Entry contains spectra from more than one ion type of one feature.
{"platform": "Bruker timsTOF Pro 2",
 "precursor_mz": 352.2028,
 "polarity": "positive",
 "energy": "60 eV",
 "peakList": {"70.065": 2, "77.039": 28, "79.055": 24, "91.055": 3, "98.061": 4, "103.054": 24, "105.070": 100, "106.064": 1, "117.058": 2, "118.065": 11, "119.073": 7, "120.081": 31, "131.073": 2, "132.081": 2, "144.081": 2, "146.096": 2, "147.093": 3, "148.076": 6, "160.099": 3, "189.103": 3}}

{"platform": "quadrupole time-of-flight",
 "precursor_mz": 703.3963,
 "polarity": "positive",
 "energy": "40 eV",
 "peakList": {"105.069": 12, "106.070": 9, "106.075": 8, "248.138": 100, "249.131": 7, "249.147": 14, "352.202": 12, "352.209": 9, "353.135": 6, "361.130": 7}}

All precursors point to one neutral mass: 351.1955 from 352.2028 as [M+H]+, 351.1945 from 703.3963 as [2M+H]+.
Q: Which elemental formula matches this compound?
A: C21H25N3O2
Q: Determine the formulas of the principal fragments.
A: from the [2M+H]+ precursor, 352.202 C21H26N3O2+, 248.138 C13H18N3O2+, 105.069 C8H9+
Q: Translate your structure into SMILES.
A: c1ccccc1C(C)N(C)C(=O)C(=O)N1CCN(c2ccccc2)CC1
